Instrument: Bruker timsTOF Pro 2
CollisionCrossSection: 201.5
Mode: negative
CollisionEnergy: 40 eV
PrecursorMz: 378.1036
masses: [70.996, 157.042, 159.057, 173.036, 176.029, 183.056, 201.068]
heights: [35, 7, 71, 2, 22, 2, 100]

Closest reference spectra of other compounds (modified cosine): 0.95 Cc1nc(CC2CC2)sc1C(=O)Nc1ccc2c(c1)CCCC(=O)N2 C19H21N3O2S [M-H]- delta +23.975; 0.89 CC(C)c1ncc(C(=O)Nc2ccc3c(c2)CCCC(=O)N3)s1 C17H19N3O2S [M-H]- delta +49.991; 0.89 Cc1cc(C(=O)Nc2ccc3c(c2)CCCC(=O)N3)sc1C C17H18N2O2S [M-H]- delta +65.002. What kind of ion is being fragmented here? [M-H]-. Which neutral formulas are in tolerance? C12H22F4N3O2PS (+0.6 ppm), C19H17N5O2S (+1.5 ppm), C11H24F2N3O5PS (-8.9 ppm); 126 CHNOPSFCl formulas within 10 ppm. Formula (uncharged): C19H17N5O2S. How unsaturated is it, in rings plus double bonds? 14. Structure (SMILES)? Cc1nc(-c2ncccn2)sc1C(=O)Nc1ccc2c(c1)CCCC(=O)N2. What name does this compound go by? 4-methyl-N-(2-oxo-2,3,4,5-tetrahydro-1H-1-benzazepin-7-yl)-2-(pyrimidin-2-yl)-1,3-thiazole-5-carboxamide.
